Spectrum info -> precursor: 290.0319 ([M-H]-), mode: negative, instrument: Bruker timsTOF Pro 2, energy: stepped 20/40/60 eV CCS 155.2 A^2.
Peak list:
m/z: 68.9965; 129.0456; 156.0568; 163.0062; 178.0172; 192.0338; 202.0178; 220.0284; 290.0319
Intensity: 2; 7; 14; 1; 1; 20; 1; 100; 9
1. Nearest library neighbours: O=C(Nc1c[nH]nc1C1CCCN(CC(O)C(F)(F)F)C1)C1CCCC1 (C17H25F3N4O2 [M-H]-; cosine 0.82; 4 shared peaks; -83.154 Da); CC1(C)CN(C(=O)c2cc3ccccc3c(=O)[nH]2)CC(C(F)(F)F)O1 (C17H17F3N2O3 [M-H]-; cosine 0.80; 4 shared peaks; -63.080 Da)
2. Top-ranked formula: C11H9ClF3N3O
3. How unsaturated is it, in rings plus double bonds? 7
4. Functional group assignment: alcohol; pyridine; trifluoromethyl; aryl chloride
5. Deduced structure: OC(CNc1ccc2cc(Cl)cnc2n1)C(F)(F)F
6. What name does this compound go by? (2R)-3-[(6-chloro-1,8-naphthyridin-2-yl)amino]-1,1,1-trifluoropropan-2-ol
